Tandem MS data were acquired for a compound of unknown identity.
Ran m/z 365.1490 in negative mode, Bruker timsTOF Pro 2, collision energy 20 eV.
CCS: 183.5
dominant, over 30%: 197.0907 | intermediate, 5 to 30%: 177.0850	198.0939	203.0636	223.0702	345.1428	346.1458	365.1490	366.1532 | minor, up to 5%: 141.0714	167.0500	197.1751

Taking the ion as [M-H]-, the neutral mass is 365.1490 + 1.0073 = 366.1563 Da.
Formula: C19H21F3N2O2, +2.1 ppm, RDBE 9 (one of 83 candidates at 10 ppm).
My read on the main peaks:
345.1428 C19H19F2N2O2-, loss of hydrogen fluoride (FH)
223.0702 C8H10F3N2O2-, loss of C11H10
203.0636 C8H9F2N2O2-, loss of C11H11F
197.0907 C7H12F3N2O-, loss of C12H8O
177.0850 C7H11F2N2O-, loss of C12H9FO
Structural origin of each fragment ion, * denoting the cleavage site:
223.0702 *C(=O)NC(C(=O)NCC(F)(F)F)C(C)C
197.0907 *NC(C(=O)NCC(F)(F)F)C(C)C
Record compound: 3-methyl-2-[2-(naphthalen-1-yl)acetamido]-N-(2,2,2-trifluoroethyl)butanamide [C19H21F3N2O2] CC(C)C(NC(=O)Cc1cccc2ccccc12)C(=O)NCC(F)(F)F
